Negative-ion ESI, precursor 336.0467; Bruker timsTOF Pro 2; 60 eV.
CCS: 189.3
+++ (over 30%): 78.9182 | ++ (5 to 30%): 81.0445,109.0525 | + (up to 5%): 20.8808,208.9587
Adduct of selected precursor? [M-H]-
Anyone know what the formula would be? C13H16BrN5O
Main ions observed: 208.9587 C9H6BrO-; 109.0525 C4H5N4-; 78.9182 Br-
Diagnostic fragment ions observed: 78.9182 = bromide
Which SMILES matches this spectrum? CC(C)(NC(=O)CCc1ccc(Br)cc1)c1nnn[nH]1
